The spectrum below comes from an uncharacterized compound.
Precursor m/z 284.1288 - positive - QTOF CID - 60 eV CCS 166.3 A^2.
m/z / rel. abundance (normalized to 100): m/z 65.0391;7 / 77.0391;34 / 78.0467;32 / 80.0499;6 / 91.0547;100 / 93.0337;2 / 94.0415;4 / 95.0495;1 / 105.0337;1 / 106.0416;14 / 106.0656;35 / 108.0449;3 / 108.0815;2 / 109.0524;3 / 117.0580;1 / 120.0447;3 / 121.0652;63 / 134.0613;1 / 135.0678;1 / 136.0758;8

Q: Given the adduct [M+H]+, what is the neutral mass? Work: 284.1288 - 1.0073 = 283.1215 Da.
Q: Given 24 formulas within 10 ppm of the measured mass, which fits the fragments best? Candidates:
C10H17N7OS 0.0 ppm, 100%
C14H18FNO4 -1.6 ppm, 100%
C17H17NO3 +2.4 ppm, 100%
Equal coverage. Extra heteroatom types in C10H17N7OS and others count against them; C17H17NO3 stands (+2.4 ppm, RDBE 10).
Major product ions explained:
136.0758 C8H10NO+, loss of C9H8O2
121.0652 C8H9O+, loss of C9H9NO2
106.0656 C7H8N+, loss of C10H10O3
106.0416 C7H6O+, loss of C10H12NO2
91.0547 C7H7+, loss of C10H11NO3; benzyl/tropylium
80.0499 C5H6N+, loss of C12H12O3
78.0467 C6H6+, loss of C11H12NO3
77.0391 C6H5+, loss of C11H13NO3; phenyl
65.0391 C5H5+, loss of C12H13NO3
Interpreted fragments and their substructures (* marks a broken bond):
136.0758 *N1CCOc2ccccc21
121.0652 *Cc1cccc(OC)c1
106.0416 *c1cccc(OC)c1
91.0547 *Cc1cccc(*)c1
The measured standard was 1-(3,4-dihydro-2H-1,4-benzoxazin-4-yl)-2-(3-methoxyphenyl)ethan-1-one (C17H17NO3), SMILES COc1cccc(CC(=O)N2CCOc3ccccc32)c1.
Caveat: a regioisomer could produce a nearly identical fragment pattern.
